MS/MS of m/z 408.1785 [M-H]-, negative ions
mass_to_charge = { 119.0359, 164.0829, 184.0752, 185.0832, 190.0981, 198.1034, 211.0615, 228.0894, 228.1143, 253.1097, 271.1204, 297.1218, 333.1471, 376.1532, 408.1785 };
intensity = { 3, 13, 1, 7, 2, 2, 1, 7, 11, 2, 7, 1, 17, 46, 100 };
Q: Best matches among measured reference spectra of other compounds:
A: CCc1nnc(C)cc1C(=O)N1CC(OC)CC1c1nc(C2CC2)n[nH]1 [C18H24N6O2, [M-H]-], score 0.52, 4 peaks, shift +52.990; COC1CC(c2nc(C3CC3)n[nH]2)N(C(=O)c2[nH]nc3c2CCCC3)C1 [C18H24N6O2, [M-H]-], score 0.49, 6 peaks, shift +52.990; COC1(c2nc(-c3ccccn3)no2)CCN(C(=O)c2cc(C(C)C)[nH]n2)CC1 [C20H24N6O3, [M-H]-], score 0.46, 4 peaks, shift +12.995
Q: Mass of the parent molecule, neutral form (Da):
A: 409.1862
Q: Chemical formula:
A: C20H23N7O3
Q: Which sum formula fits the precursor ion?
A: C20H22N7O3-
Q: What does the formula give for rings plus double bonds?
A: 13
Q: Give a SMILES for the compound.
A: COC1(c2nc(-c3cnccn3)no2)CCN(C(=O)c2[nH]nc3c2CCCC3)CC1
Q: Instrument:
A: Bruker timsTOF Pro 2
Q: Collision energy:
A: 20 eV
Q: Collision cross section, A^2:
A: 210.6
